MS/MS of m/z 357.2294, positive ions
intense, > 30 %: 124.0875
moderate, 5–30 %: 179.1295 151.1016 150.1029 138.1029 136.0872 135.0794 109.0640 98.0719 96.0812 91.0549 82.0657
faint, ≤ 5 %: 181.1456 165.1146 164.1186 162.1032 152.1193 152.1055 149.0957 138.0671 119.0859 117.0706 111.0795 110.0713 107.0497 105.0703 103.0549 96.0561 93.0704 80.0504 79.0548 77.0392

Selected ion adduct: [M+H]+. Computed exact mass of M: 356.2212. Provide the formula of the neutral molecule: C20H28N4O2. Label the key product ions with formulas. 179.1295 C9H15N4+; 150.1029 C8H12N3+; 138.1029 C7H12N3+; 124.0875 C6H10N3+; 98.0719 C4H8N3+; 96.0812 C6H10N+; 91.0549 C7H7+; 82.0657 C5H8N+. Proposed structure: C1CN(C(=O)COc2ccc(C(C)C)cc2)CCC1c1n[nH]c(CC)n1. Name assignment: 1-[4-(5-ethyl-1H-1,2,4-triazol-3-yl)piperidin-1-yl]-2-[4-(propan-2-yl)phenoxy]ethan-1-one. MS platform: Bruker timsTOF Pro 2. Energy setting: 60 eV. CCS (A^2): 188.1.
